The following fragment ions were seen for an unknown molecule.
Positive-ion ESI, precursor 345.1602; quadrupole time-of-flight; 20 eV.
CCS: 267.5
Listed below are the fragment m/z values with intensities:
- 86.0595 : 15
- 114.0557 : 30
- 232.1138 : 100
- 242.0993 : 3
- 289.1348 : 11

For [M+H]+ the neutral molecule weighs 345.1602 - 1.0073 = 344.1529.
10 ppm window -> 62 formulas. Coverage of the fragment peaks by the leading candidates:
C22H20N2O2 +1.3 ppm, 100%
C19H21FN2O3 -2.0 ppm, 100%
C12H18F2N8O2 +2.5 ppm, 100%
The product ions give C19H21FN2O3 and C22H20N2O2 the same support; formula: C19H21FN2O3 (-2.0 ppm, RDBE 10).
What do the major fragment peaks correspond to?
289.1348 C16H18FN2O2+, loss of C3H4O
232.1138 C14H15FNO+, loss of C5H7NO2
114.0557 C5H8NO2+, loss of C14H14FNO
86.0595 C4H8NO+, loss of C15H14FNO2
Observed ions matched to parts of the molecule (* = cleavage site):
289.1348 *NCC(=O)Nc1ccc(OCc2cccc(F)c2)cc1C
232.1138 *Nc1ccc(OCc2cccc(F)c2)cc1C
114.0557 *C(=O)CNC(=O)CC
86.0595 *CNC(=O)CC
In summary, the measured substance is CCC(=O)NCC(=O)Nc1ccc(OCc2cccc(F)c2)cc1C, of composition C19H21FN2O3.
